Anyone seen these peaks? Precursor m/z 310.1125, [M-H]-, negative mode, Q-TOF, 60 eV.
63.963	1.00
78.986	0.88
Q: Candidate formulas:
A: C15H21NO4S (+2.1 ppm), C18H18ClN3 (+2.7 ppm), C15H22ClN3S (-8.1 ppm); 35 CHNOPSFCl formulas within 10 ppm
Q: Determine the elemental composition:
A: C15H21NO4S
Q: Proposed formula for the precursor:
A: C15H20NO4S-
Q: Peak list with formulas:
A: 78.986 CH3O2S-, 63.963 O2S-
Q: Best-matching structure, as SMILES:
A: COc1cccc(C(=O)NC2CCCCC2S(C)(=O)=O)c1
